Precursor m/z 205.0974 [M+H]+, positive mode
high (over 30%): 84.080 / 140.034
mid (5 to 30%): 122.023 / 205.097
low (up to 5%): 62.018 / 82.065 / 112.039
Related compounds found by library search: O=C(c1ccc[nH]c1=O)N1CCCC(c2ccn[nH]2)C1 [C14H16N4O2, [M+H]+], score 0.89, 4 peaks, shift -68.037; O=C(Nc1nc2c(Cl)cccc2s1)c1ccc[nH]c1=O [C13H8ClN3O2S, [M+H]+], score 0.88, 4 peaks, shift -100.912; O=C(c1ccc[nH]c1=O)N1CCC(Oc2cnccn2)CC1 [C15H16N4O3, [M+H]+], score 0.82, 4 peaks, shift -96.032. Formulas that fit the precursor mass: C11H12N2O2 (+1.2 ppm), C8H13FN2O3 (-4.4 ppm). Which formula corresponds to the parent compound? C11H12N2O2. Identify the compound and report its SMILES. O=C1c2cccnc2OCC2CCCN12. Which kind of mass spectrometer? Orbitrap ID-X. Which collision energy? 30% (normalized).
